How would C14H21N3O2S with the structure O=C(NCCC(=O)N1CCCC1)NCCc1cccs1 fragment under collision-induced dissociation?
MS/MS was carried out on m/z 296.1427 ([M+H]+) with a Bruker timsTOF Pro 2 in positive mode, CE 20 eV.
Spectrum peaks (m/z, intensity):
strong (>30%): 143.118 [C7H15N2O+] 169.098 [C8H13N2O2+]
medium (5-30%): 111.027 [C6H7S+] 126.092 [C7H12NO+] 128.053 [C6H10NS+] 225.069 [C10H13N2O2S+]
weak (<5%): 72.081 [C4H10N+] 296.143 [C14H22N3O2S+]
CCS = 168.1
